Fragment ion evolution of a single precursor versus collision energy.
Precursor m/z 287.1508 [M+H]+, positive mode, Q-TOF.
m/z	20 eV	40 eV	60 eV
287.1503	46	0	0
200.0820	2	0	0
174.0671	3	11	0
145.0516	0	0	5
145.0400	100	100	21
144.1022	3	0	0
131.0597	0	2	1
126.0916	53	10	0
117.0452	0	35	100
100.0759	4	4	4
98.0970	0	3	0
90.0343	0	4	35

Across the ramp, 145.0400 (C8H5N2O+) is the base peak at the low end and 117.0452 (C7H5N2+) at the high end.
{"fragments": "174.0671 C9H8N3O+, 145.0400 C8H5N2O+, 126.0916 C7H12NO+, 117.0452 C7H5N2+", "formula": "C15H18N4O2", "smiles": "n1c[nH]c2ccc(C(=O)N3CC(N4CCOCC4)C3)cc12"}
